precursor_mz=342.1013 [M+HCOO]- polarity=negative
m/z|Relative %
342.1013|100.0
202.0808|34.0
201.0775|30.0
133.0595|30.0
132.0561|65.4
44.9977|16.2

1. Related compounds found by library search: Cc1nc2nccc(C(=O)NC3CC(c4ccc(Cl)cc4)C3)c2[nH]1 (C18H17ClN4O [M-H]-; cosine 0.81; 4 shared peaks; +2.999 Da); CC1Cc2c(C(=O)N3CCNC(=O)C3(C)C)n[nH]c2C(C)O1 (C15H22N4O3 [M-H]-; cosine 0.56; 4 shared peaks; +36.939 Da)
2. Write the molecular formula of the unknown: C14H19NO4S
3. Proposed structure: COc1ccc(C)cc1S(=O)(=O)N1CC(O)(C2CC2)C1
4. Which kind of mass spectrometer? Orbitrap ID-X
5. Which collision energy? stepped or merged NCE 20/45/60
